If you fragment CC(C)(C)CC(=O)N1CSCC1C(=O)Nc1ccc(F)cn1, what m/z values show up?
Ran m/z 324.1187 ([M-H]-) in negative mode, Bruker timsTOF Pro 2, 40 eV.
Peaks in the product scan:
Dominant [> 30 %]: 180.058 [C8H7FN3O-] / 111.037 [C5H4FN2-]
Intermediate [5–30 %]: 84.975 [C3HOS-]
Minor [≤ 5 %]: 166.085 [C9H12NO2-] / 154.087 [C8H12NO2-] / 140.108 [C8H14NO-]
Collision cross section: 176.1
